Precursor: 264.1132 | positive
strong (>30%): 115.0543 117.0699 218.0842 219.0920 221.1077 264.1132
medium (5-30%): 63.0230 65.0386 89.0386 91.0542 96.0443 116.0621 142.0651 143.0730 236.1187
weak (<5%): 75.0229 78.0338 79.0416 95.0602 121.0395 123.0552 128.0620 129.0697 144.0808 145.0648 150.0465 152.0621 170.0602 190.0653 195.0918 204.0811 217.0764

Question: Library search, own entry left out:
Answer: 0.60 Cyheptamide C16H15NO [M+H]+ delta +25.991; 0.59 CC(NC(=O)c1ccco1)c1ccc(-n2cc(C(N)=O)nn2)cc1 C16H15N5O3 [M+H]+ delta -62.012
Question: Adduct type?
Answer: [M+H]+
Question: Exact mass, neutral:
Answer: 263.1059
Question: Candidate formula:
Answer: C16H13N3O
Question: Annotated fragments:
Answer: 236.1187 C15H14N3+, 170.0602 C11H8NO+, 91.0542 C7H7+, 89.0386 C7H5+, 78.0338 C5H4N+, 63.0230 C5H3+
Question: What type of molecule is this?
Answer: Pyrazolylpyridines
Question: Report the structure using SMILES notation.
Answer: O=c1c2c([nH]n1-c1ccccn1)CCc1ccccc1-2
Question: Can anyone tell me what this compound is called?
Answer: DMT1 blocker 2
Question: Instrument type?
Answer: Orbitrap ID-X, MSn scans merged into one pseudo-MS2
Question: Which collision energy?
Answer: NCE 20/40/45/60 merged
